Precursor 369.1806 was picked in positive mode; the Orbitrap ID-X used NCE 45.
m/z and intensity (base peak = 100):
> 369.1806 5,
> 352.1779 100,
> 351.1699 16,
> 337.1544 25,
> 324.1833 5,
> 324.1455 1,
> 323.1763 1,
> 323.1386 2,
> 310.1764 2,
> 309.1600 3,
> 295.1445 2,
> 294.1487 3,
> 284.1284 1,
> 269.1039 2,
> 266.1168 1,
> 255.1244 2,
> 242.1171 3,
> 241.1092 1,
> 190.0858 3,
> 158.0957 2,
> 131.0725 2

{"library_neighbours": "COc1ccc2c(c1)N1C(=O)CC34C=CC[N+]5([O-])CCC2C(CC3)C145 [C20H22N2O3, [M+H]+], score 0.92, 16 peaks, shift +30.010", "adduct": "[M+H]+", "candidate_formulas": "C21H24N2O4 (-0.8 ppm), C9H24F4N8OS (+0.9 ppm), C13H28N4O6S (+1.0 ppm), C21H30ClFS (-2.0 ppm), C11H26Cl2N10 (+3.9 ppm); 32 CHNOPSFCl formulas within 5 ppm", "formula": "C21H24N2O4", "class": "Quinolines and derivatives / Hydroquinolines", "smiles": "COc1cc2c(cc1OC)N1C(=O)CC34C=CC[N+]5([O-])CCC2C(CC3)C145"}
